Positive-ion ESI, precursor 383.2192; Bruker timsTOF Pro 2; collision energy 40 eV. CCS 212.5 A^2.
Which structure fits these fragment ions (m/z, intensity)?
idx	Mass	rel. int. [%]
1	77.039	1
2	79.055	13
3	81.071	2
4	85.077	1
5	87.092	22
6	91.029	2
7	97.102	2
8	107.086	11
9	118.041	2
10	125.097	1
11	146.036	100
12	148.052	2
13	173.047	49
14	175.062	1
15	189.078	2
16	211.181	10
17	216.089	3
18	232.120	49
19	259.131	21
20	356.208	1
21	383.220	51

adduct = [M+H]+
formula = C20H26N6O2
smiles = O=C(CCC1CCCC1)N1CCN(C(=O)c2ccc(-n3cncn3)nc2)CC1
